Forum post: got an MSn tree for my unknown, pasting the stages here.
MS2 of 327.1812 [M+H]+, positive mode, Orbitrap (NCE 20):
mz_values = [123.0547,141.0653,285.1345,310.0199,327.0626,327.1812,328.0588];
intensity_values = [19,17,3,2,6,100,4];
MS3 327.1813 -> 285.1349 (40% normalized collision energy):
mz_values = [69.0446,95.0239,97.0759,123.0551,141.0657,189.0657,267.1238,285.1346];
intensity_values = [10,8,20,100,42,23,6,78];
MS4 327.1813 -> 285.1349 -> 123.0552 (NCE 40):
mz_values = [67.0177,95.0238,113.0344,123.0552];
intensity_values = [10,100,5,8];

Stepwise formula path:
C18H23N4O2+ -(C3H6)-> C15H17N4O2+ -(C9H10N2O)-> C6H7N2O+
- Elemental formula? C18H22N4O2
- Proposed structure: C(C)n1ccc(C(=O)Nc2ccc3c(c2)CCC(=O)N3CCC)n1
- Name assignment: 1-ETHYL-N-(2-OXO-1-PROPYL-1,2,3,4-TETRAHYDROQUINOLIN-6-YL)-1H-PYRAZOLE-3-CARBOXAMIDE
